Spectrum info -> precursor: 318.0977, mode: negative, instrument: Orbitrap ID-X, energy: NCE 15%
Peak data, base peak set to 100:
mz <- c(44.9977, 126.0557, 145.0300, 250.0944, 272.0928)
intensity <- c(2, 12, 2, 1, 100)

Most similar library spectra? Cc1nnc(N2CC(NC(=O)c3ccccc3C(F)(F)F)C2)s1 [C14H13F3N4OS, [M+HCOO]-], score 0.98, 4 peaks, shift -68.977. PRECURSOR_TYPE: [M+HCOO]-. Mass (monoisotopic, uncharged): 273.1001. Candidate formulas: C13H17F2NOS (-1.4 ppm), C15H15NO4 (-2.2 ppm), C16H16FNS (+2.7 ppm), C8H12FN7O3 (+3.4 ppm); 11 CHNOPSFCl formulas within 5 ppm. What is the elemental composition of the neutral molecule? C15H15NO4. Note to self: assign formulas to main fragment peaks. 272.0928 C15H14NO4-, 126.0557 C6H8NO2-. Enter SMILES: O=C(NCC1(O)CCC1)c1cc(=O)c2ccccc2o1.
